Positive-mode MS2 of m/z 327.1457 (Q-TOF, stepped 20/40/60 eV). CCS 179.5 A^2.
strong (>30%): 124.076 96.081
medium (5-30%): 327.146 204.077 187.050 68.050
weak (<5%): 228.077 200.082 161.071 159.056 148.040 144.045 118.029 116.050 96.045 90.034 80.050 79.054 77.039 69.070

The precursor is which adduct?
[M+H]+
Formula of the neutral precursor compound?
C17H18N4O3
Proposed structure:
Cc1nnc(-c2cccc(C(=O)NC3CC(=O)N(C4CC4)C3)c2)o1
